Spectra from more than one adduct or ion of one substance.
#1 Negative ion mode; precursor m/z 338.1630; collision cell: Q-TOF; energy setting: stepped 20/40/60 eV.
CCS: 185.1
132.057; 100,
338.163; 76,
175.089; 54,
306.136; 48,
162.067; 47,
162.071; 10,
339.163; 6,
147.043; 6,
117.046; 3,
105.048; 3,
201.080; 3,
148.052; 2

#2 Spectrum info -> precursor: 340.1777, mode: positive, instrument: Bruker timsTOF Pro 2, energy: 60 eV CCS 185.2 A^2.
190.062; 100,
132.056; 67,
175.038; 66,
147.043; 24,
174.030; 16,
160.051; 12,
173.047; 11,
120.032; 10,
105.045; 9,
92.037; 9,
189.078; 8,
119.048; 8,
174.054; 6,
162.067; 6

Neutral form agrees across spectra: 339.1703 from 338.1630 as [M-H]-; 339.1704 from 340.1777 as [M+H]+.
{"formula": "C18H21N5O2", "fragments": "from the [M+H]+ precursor, 190.062 C9H8N3O2+; 175.038 C8H5N3O2+; 174.030 C8H4N3O2+; 160.051 C8H6N3O+; 132.056 C7H6N3+", "smiles": "COc1c(C(=O)NC(C)CNc2ccccc2)cnc2c1cnn2C"}
